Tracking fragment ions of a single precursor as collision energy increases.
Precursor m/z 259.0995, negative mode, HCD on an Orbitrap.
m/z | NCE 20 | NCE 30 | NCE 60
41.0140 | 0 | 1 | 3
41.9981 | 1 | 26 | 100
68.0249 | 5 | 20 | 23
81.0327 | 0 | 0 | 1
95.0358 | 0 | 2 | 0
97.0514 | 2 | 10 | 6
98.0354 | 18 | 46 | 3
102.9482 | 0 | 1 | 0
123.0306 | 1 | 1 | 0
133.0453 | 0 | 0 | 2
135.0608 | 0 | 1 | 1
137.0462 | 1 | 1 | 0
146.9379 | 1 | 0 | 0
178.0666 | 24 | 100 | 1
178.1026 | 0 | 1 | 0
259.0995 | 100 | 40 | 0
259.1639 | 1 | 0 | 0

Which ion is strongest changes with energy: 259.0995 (C13H12FN4O-) at the low end, 41.9981 (CNO-) at the high end.
ADDUCT	[M-H]-
FORMULA	C13H13FN4O
SMILES	O=C(NCc1ncn[nH]1)C1CC1c1ccc(F)cc1
